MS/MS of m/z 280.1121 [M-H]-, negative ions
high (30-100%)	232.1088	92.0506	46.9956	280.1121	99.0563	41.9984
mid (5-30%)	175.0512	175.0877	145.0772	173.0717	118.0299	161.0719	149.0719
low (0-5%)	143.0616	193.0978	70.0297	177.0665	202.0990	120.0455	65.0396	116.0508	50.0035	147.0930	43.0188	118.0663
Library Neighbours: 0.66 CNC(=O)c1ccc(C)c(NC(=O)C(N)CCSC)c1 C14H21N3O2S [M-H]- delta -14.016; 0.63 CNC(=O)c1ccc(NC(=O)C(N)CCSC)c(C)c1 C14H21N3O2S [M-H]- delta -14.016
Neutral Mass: 281.1198
Formula: C13H19N3O2S
Diagnostic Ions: 41.9984 = cyanate
Smiles: c1cc(NC(=O)C(N)CCSC)cc(C(=O)NC)c1
Instrument: Orbitrap ID-X, MSn scans merged into one pseudo-MS2
Collision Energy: stepped or merged NCE 20/30/40/60
